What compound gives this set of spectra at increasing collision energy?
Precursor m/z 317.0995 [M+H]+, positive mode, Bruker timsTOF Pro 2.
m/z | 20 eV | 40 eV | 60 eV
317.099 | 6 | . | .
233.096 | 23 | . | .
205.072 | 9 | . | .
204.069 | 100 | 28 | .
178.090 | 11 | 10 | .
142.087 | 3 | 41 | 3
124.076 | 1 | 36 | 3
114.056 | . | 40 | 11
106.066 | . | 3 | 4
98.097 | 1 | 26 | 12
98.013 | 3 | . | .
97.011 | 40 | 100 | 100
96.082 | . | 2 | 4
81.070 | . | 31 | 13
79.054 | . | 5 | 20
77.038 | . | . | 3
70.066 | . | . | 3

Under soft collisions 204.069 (C8H14NO3S+) leads; under hard collisions 97.011 (C5H5S+) leads.
{"fragments": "233.096 C9H17N2O3S+, 204.069 C8H14NO3S+, 178.090 C7H16NO2S+, 124.076 C7H10NO+, 98.097 C6H12N+, 97.011 C5H5S+, 81.070 C6H9+, 79.054 C6H7+", "formula": "C13H20N2O3S2", "smiles": "CS(=O)(=O)C1CCCN(C(=O)NCc2cccs2)CC1"}
